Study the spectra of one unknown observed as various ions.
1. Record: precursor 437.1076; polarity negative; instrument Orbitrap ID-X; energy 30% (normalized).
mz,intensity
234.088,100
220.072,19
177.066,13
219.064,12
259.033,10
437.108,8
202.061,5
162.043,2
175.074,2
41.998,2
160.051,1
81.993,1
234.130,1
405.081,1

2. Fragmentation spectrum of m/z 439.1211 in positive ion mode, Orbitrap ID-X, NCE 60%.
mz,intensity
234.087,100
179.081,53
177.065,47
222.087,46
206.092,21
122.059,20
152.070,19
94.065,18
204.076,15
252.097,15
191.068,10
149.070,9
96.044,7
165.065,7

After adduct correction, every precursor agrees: 438.1149 from 437.1076 as [M-H]-, 438.1138 from 439.1211 as [M+H]+.
Formula: C19H17F3N4O5
Fragments: from the [M+H]+ precursor, 234.087 C11H12N3O3+; 222.087 C10H12N3O3+; 206.092 C10H12N3O2+; 152.070 C8H10NO2+; 122.059 C7H8NO+
Smiles: COc1c(C)cnc2c1c(=O)n(CC(=O)Nc1ccc(OC(F)(F)F)cc1)c(=O)n2C
